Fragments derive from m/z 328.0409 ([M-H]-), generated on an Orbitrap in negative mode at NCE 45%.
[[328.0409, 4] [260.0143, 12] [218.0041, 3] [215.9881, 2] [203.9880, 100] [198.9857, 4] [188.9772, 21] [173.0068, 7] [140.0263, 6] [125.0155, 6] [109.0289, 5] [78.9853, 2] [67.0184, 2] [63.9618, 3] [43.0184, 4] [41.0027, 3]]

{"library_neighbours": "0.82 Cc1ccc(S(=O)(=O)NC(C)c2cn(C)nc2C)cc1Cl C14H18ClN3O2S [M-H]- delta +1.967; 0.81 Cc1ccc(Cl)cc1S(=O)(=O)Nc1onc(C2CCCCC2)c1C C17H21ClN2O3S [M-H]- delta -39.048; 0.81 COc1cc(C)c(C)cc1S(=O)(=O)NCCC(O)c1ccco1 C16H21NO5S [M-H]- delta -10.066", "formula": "C14H16ClNO4S", "fragments": "260.0143 C10H11ClNO3S-, 109.0289 C6H5O2-, 43.0184 C2H3O-", "rdbe": "7", "groups": "alcohol; sulfonamide; benzene ring; furan; aryl chloride", "smiles": "Cc1c(Cl)cccc1S(=O)(=O)NCCC(O)c1ccco1"}
